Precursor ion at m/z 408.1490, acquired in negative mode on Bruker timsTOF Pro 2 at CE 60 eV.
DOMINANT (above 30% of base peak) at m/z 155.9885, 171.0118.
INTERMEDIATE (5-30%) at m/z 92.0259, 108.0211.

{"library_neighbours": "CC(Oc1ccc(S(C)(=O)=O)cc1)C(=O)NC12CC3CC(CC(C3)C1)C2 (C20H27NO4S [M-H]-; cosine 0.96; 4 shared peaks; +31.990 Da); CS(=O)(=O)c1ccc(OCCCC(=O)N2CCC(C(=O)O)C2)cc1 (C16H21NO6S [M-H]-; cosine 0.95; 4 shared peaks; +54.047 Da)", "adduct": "[M+HCOO]-", "formula": "C19H25NO4S", "fragments": "171.0118 C7H7O3S-, 155.9885 C6H4O3S-, 92.0259 C6H4O-", "groups": "amide, sulfone, benzene ring", "smiles": "CS(=O)(=O)c1ccc(OCC(=O)NC23CC4CC(CC(C4)C2)C3)cc1"}
